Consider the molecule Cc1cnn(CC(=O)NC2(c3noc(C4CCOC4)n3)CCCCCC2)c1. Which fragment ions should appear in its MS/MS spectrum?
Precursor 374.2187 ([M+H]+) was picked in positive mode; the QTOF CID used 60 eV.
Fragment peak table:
ProductMz	int
77.0394	45
79.0552	30
83.0611	66
91.0552	52
93.0705	108
94.0657	24
95.0613	1000
95.0863	166
96.0814	38
109.0769	58
110.0971	26
112.1129	64
120.0819	127
124.1130	46
137.1081	310
140.0822	56
